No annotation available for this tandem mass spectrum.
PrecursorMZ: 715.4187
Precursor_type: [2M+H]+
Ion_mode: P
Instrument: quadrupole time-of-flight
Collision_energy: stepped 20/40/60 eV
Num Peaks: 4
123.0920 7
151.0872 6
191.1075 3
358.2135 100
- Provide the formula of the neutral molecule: C20H27N3O3
- Give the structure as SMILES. COc1ccc(C2CCCN2C(=O)Cc2c(C)nn(C)c2C)cc1OC
- Name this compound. 1-[2-(3,4-dimethoxyphenyl)pyrrolidin-1-yl]-2-(1,3,5-trimethyl-1H-pyrazol-4-yl)ethan-1-one
